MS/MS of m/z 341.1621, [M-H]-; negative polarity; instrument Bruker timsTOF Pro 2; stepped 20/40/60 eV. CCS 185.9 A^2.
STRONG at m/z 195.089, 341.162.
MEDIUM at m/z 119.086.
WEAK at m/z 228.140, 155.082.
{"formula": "C18H22N4O3", "fragments": "195.089 C8H11N4O2-; 119.086 C9H11-", "groups": "amide; benzene ring; pyrrolidine", "smiles": "C(=O)(Cc1cc(C)ccc1C)N1CC2COCC2(c2nnc(N)o2)C1"}
